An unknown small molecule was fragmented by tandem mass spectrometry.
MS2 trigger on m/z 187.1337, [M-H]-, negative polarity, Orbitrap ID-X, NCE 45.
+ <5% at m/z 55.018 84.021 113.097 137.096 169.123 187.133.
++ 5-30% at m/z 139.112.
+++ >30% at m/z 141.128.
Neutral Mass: 188.1412
Precursor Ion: C10H19O3-
Fragments: 141.128 C9H17O-, 139.112 C9H15O-, 55.018 C3H3O-
Neutral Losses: CH2O2 (formic acid (or H2O + CO)) to 141.128
Formula: C10H20O3
Rdbe: 1
Class: Organic acids and derivatives / Hydroxy acids and derivatives
Groups: carboxylic acid, alcohol, long alkyl chain
Smiles: CCCCCCCCC(O)C(=O)O
Name: hydroxydecanoic acid
